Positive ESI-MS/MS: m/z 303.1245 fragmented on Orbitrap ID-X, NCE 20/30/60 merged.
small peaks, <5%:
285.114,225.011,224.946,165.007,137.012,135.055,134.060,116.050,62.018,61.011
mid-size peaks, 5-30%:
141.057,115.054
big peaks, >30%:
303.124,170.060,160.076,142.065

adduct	[M+H]+
formula	C18H14N4O
groups	amide; benzene ring; imidazole
smiles	O=C(Nc1nc2ccccc2[nH]1)c1cccc(-n2cccc2)c1
name	MKI-1
